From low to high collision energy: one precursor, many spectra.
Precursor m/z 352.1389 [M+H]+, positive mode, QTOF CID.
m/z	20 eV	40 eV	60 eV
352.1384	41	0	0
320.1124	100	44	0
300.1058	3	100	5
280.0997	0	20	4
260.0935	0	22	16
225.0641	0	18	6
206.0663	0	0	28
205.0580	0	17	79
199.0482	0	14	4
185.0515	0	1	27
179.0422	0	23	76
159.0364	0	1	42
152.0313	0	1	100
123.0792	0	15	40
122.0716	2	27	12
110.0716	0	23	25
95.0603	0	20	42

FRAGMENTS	320.1124 C15H13F3N5+, 300.1058 C15H12F2N5+, 280.0997 C15H11FN5+, 225.0641 C11H8F3N2+, 199.0482 C9H6F3N2+, 185.0515 C11H6FN2+, 122.0716 C6H8N3+, 110.0716 C5H8N3+
FORMULA	C16H16F3N5O
SMILES	COCc1nc2n(n1)CC(Nc1cc(C#N)ccc1C(F)(F)F)CC2
